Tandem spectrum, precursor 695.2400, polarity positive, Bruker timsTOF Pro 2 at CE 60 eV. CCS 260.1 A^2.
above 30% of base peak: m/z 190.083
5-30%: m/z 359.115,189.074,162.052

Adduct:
[2M+Na]+
Proposed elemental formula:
C15H20N4O3S
Major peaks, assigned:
359.115 C15H20N4NaO3S+
What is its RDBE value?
8
